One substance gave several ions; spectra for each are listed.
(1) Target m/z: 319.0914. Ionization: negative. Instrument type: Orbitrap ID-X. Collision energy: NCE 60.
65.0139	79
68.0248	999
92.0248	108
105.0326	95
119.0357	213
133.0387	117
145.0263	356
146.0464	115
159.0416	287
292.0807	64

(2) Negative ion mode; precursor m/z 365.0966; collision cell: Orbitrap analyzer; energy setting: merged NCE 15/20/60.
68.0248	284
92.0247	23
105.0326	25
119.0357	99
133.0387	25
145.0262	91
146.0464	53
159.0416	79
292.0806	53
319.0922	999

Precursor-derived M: 320.0987 from 319.0914 as [M-H]-, 320.0984 from 365.0966 as [M+HCOO]-.
Question: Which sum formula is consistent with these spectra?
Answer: C14H11F3N6
Question: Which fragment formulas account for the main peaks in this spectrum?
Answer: from the [M-H]- precursor, 159.0416 C6H3N6-, 146.0464 C6H4N5-, 92.0248 C4H2N3-, 68.0248 C2H2N3-
Question: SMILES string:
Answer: FC(F)(F)c1cccc(CNc2cc(-n3cncn3)ncn2)c1
